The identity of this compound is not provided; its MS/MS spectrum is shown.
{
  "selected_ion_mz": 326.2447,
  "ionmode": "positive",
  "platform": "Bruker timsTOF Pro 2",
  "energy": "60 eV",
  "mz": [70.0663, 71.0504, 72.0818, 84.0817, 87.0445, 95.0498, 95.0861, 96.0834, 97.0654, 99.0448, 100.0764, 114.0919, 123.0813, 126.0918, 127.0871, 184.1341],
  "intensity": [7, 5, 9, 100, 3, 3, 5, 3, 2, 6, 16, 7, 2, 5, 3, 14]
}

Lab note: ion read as [M+H]+, so M = 326.2447 - 1.0073 = 325.2374 Da.
Within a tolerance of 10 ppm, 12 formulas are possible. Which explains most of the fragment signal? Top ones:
C17H31N3O3 +2.7 ppm, 35%
C11H32N7O2P +5.9 ppm, 16%
C22H31NO -9.7 ppm, 21%
The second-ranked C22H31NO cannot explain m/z 184.1341, whereas C17H31N3O3 assigns it as C10H18NO2+.
The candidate C17H31N3O3 wins on explained fragment intensity; error +2.7 ppm, RDBE 4.
Fragment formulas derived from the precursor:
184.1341 C10H18NO2+, loss of C7H14N2O
126.0918 C7H12NO+, loss of C10H20N2O2
114.0919 C6H12NO+, loss of C11H20N2O2
100.0764 C5H10NO+, loss of C12H22N2O2; methylene-morpholinium
99.0448 C5H7O2+, loss of C12H25N3O
95.0861 C7H11+, loss of C10H21N3O3
84.0817 C5H10N+, loss of C12H22N2O3
72.0818 C4H10N+, loss of C13H22N2O3
70.0663 C4H8N+, loss of C13H24N2O3
Top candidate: 3-{2-methyl-1,8-dioxa-4-azaspiro[5.5]undecan-4-yl}-1-(4-methylpiperazin-1-yl)propan-1-one, C17H31N3O3, SMILES CC1CN(CCC(=O)N2CCN(C)CC2)CC2(CCCOC2)O1
Stereo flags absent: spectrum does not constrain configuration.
